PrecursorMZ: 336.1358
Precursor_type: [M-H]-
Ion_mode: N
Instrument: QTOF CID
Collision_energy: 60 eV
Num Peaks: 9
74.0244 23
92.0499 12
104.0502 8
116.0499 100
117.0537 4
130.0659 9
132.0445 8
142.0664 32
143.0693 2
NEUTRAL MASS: 337.1426
FORMULA: C19H19N3O3
GROUPS: carboxylic acid, amide, benzene ring, pyridine, indole
SMILES: O=C(CCc1ccccn1)NC(Cc1c[nH]c2ccccc12)C(=O)O
